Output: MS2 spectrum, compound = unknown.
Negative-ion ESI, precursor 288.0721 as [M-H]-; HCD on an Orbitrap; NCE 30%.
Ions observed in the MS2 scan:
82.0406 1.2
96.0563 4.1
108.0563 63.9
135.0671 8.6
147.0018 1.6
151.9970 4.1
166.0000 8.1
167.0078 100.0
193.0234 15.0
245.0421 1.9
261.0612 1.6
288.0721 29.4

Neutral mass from [M-H]-: 288.0721 + 1.0073 = 289.0794 Da.
The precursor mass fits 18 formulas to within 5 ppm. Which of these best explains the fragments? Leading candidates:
C12H14ClF2N3O +0.1 ppm, 92%
C13H12FN5S -1.3 ppm, 100%
C7H11F4N5O3 -1.5 ppm, 92%
C9H15ClF3N3O2 -3.8 ppm, 63%
The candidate C13H12FN5S wins on explained fragment intensity; error -1.3 ppm, RDBE 10.
Proposed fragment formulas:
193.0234 C9H6FN2S-, loss of C4H5N3
167.0078 C7H4FN2S-, loss of C6H7N3
166.0000 C7H3FN2S-, loss of C6H8N3
151.9970 C7H3FNS-, loss of C6H8N4
135.0671 C6H7N4-, loss of C7H4FNS
108.0563 C5H6N3-, loss of C8H5FN2S
96.0563 C4H6N3-, loss of C9H5FN2S
Candidate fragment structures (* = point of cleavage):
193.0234 *CN(C*)c1nc2cccc(F)c2s1
167.0078 *N(*)c1nc2cccc(F)c2s1
166.0000 *N(*)c1nc2cccc(F)c2s1
151.9970 *c1nc2cccc(F)c2s1
Formula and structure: C13H12FN5S; Cc1nc(C2CN(c3nc4cccc(F)c4s3)C2)n[nH]1
